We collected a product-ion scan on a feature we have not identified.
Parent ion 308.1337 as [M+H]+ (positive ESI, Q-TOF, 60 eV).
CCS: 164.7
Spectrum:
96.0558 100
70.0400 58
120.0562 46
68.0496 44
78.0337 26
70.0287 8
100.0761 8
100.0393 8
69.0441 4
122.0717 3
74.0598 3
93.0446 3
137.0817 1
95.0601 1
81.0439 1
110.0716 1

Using [M+H]+, the arithmetic 308.1337 - 1.0073 gives 307.1264 Da for M.
Formula: C11H16F3N5O2, +2.7 ppm, RDBE 5 (one of 26 candidates at 10 ppm).
Identify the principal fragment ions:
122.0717 C6H8N3+, loss of C5H9F3N2O2
100.0761 C5H10NO+, loss of C6H7F3N4O
100.0393 C4H6NO2+, loss of C7H11F3N4
96.0558 C4H6N3+, loss of C7H11F3N2O2
78.0337 C5H4N+, loss of C6H13F3N4O2
70.0400 C2H4N3+, loss of C9H13F3N2O2
70.0287 C3H4NO+, loss of C8H13F3N4O
69.0441 C3H5N2+, loss of C8H12F3N3O2
68.0496 C4H6N+, loss of C7H11F3N4O2
Pretty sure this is (2S,4R)-4-methoxy-2-(1H-1,2,4-triazol-5-yl)-N-[(2R)-1,1,1-trifluoropropan-2-yl]pyrrolidine-1-carboxamide, C11H16F3N5O2, SMILES COC1CC(c2ncn[nH]2)N(C(=O)NC(C)C(F)(F)F)C1.
